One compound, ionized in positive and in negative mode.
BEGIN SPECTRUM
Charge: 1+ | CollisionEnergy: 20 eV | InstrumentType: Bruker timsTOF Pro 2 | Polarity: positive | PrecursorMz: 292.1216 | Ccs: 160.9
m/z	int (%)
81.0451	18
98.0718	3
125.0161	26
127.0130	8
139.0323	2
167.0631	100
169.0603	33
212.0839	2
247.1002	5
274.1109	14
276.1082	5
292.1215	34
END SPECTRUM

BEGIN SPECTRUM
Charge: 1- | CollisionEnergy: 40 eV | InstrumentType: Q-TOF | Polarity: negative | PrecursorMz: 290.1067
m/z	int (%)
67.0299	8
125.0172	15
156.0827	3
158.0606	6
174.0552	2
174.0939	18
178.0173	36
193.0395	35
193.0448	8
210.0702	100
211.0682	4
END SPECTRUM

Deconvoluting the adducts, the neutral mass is 291.1143 from 292.1216 as [M+H]+; 291.1140 from 290.1067 as [M-H]-.
{"formula": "C15H18ClN3O", "fragments": "from the [M-H]- precursor, 210.0702 C11H13ClNO-; 174.0939 C11H12NO-; 158.0606 C10H8NO-; 125.0172 C7H6Cl-; 67.0299 C3H3N2-", "name": "3-(3-chlorophenyl)-2,2-dimethyl-N-[(1H-pyrazol-3-yl)methyl]propanamide", "smiles": "CC(C)(Cc1cccc(Cl)c1)C(=O)NCc1cc[nH]n1"}
